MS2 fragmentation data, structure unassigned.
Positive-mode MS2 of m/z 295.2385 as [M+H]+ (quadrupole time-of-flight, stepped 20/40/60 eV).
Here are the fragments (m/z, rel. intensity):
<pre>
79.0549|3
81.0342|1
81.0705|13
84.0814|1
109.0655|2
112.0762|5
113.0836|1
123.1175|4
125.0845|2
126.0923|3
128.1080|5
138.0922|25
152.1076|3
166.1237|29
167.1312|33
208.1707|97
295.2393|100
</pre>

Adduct [M+H]+ -> M = 295.2385 - 1.0073 = 294.2312 Da
For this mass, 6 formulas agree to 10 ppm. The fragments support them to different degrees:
C10H30N8S -0.6 ppm, 1%
C17H30N2O2 +1.7 ppm, 100%
C12H31ClN6 +4.6 ppm, 0%
C10H27FN8O +6.9 ppm, 61%
C15H29F3N2 +10.0 ppm, 1%
In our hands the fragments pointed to C17H30N2O2: +1.7 ppm, RDBE 4.
Fragment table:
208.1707 C13H22NO+, loss of morpholine (C4H9NO)
167.1312 C10H17NO+, loss of C7H14NO
166.1237 C10H16NO+, loss of C7H15NO
138.0922 C8H12NO+, loss of C9H19NO
128.1080 C7H14NO+, loss of C10H17NO
123.1175 C9H15+, loss of C8H16N2O2
112.0762 C6H10NO+, loss of C11H21NO
81.0705 C6H9+, loss of C11H22N2O2
79.0549 C6H7+, loss of C11H24N2O2
Parts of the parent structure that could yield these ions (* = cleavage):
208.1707 *CC(C)NC(=O)C1(CC=C)CCCCC1
167.1312 *NC(=O)C1(CC=C)CCCCC1
166.1237 *NC(=O)C1(CC=C)CCCCC1
138.0922 *CC1(C(=O)N*)CCCCC1
Here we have N-[1-(morpholin-4-yl)propan-2-yl]-1-(prop-2-en-1-yl)cyclohexane-1-carboxamide, C17H30N2O2, whose SMILES is C=CCC1(C(=O)NC(C)CN2CCOCC2)CCCCC1.
